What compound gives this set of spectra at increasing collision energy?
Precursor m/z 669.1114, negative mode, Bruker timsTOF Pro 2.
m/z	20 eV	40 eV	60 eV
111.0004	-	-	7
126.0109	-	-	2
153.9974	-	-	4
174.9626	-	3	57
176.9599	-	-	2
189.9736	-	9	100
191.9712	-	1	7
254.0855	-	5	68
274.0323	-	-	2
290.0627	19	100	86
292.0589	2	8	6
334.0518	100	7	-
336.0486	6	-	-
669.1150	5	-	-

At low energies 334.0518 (C13H17ClNO5S-) dominates the spectrum; 189.9736 (C6H5ClNO2S-) does so at high energies.
Ion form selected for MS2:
[2M-H]-
Major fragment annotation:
334.0518 C13H17ClNO5S-, 290.0627 C12H17ClNO3S-, 254.0855 C12H16NO3S-, 189.9736 C6H5ClNO2S-, 174.9626 C6H4ClO2S-
Formula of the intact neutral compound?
C13H18ClNO5S
Tentative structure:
CC(C)C(C)(O)CNS(=O)(=O)c1ccc(C(=O)O)c(Cl)c1
